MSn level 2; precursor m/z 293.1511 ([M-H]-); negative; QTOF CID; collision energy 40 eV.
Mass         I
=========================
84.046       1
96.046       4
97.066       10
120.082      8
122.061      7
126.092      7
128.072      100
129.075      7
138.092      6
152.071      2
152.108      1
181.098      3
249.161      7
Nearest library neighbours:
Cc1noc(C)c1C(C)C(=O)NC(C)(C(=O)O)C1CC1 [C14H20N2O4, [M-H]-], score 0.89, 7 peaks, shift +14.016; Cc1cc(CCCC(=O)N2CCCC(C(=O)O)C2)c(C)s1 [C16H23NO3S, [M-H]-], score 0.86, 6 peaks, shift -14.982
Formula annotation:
C15H22N2O4
Determine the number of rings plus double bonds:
6
Compound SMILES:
Cc1noc(C)c1C(C)CC(=O)N1CCCC(C(=O)O)C1
Give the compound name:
1-[3-(3,5-dimethyl-1,2-oxazol-4-yl)butanoyl]piperidine-3-carboxylic acid
